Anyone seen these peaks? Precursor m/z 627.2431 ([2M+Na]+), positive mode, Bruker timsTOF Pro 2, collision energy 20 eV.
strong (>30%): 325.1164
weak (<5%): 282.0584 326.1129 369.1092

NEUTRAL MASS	302.1267
FORMULA	C16H18N2O4
PRECURSOR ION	C32H36N4NaO8+
